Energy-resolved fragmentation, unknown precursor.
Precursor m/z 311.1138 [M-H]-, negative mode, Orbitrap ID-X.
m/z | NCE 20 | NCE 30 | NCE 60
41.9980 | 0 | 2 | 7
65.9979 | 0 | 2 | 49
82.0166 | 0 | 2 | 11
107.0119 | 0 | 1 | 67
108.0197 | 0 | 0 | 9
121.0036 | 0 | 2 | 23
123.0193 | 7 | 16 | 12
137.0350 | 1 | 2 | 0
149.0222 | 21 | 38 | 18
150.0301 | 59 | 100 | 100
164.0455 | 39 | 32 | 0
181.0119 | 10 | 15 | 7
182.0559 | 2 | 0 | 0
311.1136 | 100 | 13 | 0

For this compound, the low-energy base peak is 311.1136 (C16H15N4O3-) and the high-energy base peak is 150.0301 (C6H4N3O2-).
1. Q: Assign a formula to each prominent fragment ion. 164.0455 C7H6N3O2-; 150.0301 C6H4N3O2-; 149.0222 C6H3N3O2-; 121.0036 C5HN2O2-; 107.0119 C4HN3O-
2. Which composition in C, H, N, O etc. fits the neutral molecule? C16H16N4O3
3. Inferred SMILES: CCc1ccc(NC(=O)Cn2cnc3onc(C)c3c2=O)cc1
4. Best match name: N-(4-ETHYLPHENYL)-2-{3-METHYL-4-OXO-4H,5H-[1,2]OXAZOLO[5,4-D]PYRIMIDIN-5-YL}ACETAMIDE
